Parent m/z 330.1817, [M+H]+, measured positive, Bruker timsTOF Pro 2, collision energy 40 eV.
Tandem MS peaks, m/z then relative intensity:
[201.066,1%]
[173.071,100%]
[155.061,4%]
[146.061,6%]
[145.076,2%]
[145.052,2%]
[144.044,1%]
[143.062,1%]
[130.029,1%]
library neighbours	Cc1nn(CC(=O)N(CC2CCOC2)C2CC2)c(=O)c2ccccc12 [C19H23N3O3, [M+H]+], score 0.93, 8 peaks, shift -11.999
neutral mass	329.1739
candidate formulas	C13H26F3N3OS (-1.4 ppm), C18H23N3O3 (+1.5 ppm), C15H27N3O3S (-8.8 ppm); 35 CHNOPSFCl formulas within 10 ppm
formula	C18H23N3O3
precursor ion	C18H24N3O3+
fragments	173.071 C10H9N2O+; 155.061 C10H7N2+
rdbe	9
smiles	CCN(CC1CCOC1)C(=O)Cn1nc(C)c2ccccc2c1=O
name	N-ethyl-2-(4-methyl-1-oxo-1,2-dihydrophthalazin-2-yl)-N-[(oxolan-3-yl)methyl]acetamide
